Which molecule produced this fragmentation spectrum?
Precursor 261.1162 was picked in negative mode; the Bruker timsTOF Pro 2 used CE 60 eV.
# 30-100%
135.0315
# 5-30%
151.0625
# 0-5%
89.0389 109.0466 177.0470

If [M-H]- is correct, the neutral compound is 261.1162 + 1.0073 = 262.1235 Da.
15 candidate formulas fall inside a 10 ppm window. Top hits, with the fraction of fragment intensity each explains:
C5H17ClF2N8 +0.8 ppm, 100%
C13H15FN4O +1.9 ppm, 100%
C11H20FN2O2P -4.4 ppm, 98%
Tie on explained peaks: C13H15FN4O vs C5H17ClF2N8. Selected C13H15FN4O at +1.9 ppm, RDBE 8.
The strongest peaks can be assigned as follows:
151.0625 C6H7N4O-, loss of C7H7F
135.0315 C5H3N4O-, loss of C8H11F
Fragment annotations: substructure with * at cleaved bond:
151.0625 *C(=O)Nc1nnc(C(C)C)[nH]1
Record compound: 5-fluoro-2-methyl-N-[5-(propan-2-yl)-4H-1,2,4-triazol-3-yl]benzamide [C13H15FN4O] c1(F)ccc(C)c(C(=O)Nc2nnc(C(C)C)[nH]2)c1
